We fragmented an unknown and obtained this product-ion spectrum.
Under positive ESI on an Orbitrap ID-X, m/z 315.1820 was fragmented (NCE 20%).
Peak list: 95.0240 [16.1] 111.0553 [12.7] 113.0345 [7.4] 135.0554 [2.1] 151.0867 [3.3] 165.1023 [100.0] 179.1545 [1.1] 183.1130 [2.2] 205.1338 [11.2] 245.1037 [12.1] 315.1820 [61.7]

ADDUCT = [M+H]+
NEUTRAL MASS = 314.1743
PRECURSOR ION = C17H23N4O2+
FRAGMENTS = 245.1037 C12H13N4O2+, 165.1023 C9H13N2O+, 95.0240 C4H3N2O+
FORMULA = C17H22N4O2
RDBE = 9
GROUPS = amide; pyridine; pyrazole
SMILES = CCC(CC)n1nccc1C(=O)N1CC(C)Oc2ncccc21
